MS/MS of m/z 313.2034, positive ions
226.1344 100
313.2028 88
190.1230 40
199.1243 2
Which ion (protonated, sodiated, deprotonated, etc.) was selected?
[M+H]+
Candidate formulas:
C10H26ClFN8 (+2.6 ppm), C18H24N4O (+3.6 ppm), C15H30F2O2S (+8.5 ppm); 18 CHNOPSFCl formulas within 10 ppm
Assigned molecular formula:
C18H24N4O
Give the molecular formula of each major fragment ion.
226.1344 C14H16N3+; 190.1230 C12H16NO+
Elucidated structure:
n1cnc(NCC(c2ccccc2)N2CCOCC2)cc1CC
Which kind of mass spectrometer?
Bruker timsTOF Pro 2
CE:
20 eV
